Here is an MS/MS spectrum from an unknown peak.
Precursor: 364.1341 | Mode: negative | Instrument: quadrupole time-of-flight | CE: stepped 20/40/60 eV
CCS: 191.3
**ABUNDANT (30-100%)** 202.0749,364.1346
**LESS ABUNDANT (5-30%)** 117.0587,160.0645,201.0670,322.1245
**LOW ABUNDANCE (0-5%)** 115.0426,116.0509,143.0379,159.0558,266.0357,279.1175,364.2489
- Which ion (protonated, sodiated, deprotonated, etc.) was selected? [M-H]-
- Elemental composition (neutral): C17H23N3O4S
- Identify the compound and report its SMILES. CC1CCCN(S(=O)(=O)Nc2ccc(C3CC(=O)NC(=O)C3)cc2)C1
- Compound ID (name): N-[4-(2,6-dioxopiperidin-4-yl)phenyl]-3-methylpiperidine-1-sulfonamide
